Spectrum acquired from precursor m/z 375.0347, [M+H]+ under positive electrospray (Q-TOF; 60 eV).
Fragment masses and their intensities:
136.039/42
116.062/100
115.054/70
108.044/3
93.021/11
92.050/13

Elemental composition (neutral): C17H15BrN2O3
Structure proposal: c1cc(C2(NC(=O)c3ccc(C(=O)OC)cn3)CC2)ccc1Br
What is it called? methyl 6-{[1-(4-bromophenyl)cyclopropyl]carbamoyl}pyridine-3-carboxylate
